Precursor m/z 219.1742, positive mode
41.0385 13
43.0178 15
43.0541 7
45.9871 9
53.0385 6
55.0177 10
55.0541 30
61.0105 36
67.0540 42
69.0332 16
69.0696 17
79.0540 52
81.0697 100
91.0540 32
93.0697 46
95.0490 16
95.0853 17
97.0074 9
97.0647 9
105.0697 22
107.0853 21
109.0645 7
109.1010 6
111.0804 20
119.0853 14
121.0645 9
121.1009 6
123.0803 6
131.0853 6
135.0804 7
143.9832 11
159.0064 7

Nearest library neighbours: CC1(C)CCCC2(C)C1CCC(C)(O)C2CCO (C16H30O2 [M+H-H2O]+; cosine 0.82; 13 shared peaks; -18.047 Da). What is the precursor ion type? [M+H]+. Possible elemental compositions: C15H22O (-0.6 ppm). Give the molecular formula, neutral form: C15H22O. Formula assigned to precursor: C15H23O+. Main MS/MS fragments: 107.0853 C8H11+, 105.0697 C8H9+, 93.0697 C7H9+, 91.0540 C7H7+, 81.0697 C6H9+, 79.0540 C6H7+, 67.0540 C5H7+, 55.0541 C4H7+. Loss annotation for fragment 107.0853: C7H12O. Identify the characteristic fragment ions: 69.0696 = prenyl cation. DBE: 5. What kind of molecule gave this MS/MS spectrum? Prenol lipids / Sesquiterpenoids. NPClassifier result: Terpenoids > Sesquiterpenoids. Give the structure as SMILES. C=C(C)C1CCC2=CC(=O)CC(C)C2(C)C1. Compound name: Nootkatone. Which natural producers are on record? Cyperus rotundus, Citrus maxima, Alpinia oxyphylla, Juniperus communis, among others. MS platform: Orbitrap ID-X. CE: 60% (normalized).
